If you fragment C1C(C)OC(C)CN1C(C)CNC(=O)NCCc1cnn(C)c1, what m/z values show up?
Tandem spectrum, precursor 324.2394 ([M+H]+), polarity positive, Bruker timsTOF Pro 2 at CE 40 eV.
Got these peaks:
M/Z I Ion
109.076 100 C6H9N2+
209.141 18 C10H17N4O+
156.139 13 C9H18NO+
152.083 13 C7H10N3O+
199.145 13 C10H19N2O2+
98.097 5 C6H12N+
126.103 3 C6H12N3+
116.108 3 C6H14NO+
141.103 3 C7H13N2O+
